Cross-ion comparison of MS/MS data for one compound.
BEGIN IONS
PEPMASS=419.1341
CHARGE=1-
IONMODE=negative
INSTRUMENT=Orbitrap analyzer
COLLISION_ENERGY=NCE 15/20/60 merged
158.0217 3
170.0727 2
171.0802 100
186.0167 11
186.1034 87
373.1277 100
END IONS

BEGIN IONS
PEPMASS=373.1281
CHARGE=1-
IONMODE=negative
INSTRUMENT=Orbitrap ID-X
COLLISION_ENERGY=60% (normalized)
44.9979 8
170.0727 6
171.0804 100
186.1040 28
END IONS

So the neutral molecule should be 374.1359 from 419.1341 as [M+HCOO]-; 374.1354 from 373.1281 as [M-H]-.
Q: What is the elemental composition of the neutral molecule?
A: C19H17F3N4O
Q: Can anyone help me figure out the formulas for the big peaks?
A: from the [M+HCOO]- precursor, 373.1277 C19H16F3N4O-; 186.1034 C11H12N3-; 186.0167 C8H3F3NO-; 171.0802 C10H9N3-; 158.0217 C7H3F3N-
Q: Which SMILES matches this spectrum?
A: Cc1nn(C)c(NC(=O)NCc2cc(F)c(F)c(F)c2)c1-c1ccccc1
